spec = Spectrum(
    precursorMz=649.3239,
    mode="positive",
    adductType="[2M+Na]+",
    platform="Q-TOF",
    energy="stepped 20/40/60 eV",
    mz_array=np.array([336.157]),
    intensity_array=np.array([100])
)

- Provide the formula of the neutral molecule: C19H23NO3
- Elemental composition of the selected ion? C38H46N2NaO6+
- Interpreted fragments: 336.157 C19H23NNaO3+
